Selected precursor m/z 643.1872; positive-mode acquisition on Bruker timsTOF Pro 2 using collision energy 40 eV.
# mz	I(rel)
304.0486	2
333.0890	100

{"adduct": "[2M+Na]+", "formula": "C14H18N2O4S"}
